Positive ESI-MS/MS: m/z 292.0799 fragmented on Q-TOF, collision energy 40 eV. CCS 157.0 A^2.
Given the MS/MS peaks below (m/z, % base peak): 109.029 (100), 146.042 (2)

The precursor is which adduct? [M+H]+. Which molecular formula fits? C12H12F3NO4. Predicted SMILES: c1(C(=O)N2CCC(C(=O)O)(C(F)(F)F)C2)ccc(C)o1.
